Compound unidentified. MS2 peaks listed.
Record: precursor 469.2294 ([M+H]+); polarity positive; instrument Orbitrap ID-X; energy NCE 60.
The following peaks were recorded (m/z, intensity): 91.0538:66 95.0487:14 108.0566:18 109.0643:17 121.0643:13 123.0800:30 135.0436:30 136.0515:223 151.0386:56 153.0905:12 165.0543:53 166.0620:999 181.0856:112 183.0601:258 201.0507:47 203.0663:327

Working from [M+H]+: M = 469.2294 - 1.0073 = 468.2221 Da.
With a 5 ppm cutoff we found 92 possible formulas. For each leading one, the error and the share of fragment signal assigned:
C21H32N4O8 +0.2 ppm, 89%
C27H30F2N2O3 -0.7 ppm, 100%
C21H38ClFN2O4S -0.8 ppm, 94%
C14H32N10O6S -1.2 ppm, 89%
C22H36N4O3S2 -1.6 ppm, 89%
Consensus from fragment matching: C27H30F2N2O3 (-0.7 ppm error, RDBE 13).
Peak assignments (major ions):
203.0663 C13H9F2+, loss of C14H22N2O3
183.0601 C13H8F+, loss of C14H23FN2O3
181.0856 C10H13O3+, loss of C17H18F2N2
166.0620 C9H10O3+, loss of C18H21F2N2
136.0515 C8H8O2+, loss of C19H23F2N2O
The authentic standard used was lomerizine, C27H30F2N2O3, SMILES COc1ccc(CN2CCN(C(c3ccc(F)cc3)c3ccc(F)cc3)CC2)c(OC)c1OC.
What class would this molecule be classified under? Benzene and substituted derivatives / Diphenylmethanes
